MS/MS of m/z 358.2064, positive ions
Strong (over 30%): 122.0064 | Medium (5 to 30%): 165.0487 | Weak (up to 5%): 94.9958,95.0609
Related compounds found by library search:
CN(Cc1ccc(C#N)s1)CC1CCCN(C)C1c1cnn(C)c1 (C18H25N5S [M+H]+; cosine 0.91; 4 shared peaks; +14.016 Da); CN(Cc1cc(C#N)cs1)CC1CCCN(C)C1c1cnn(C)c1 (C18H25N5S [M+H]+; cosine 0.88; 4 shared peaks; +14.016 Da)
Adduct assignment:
[M+H]+
Top-ranked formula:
C19H27N5S
Precursor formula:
C19H28N5S+
Exercise: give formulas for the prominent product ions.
165.0487 C8H9N2S+; 122.0064 C6H4NS+
Annotated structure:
CCN1CCCC(CN(C)Cc2ccc(C#N)s2)C1c1cnn(C)c1
MS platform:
Bruker timsTOF Pro 2
Which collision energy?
40 eV
Collision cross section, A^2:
186.9
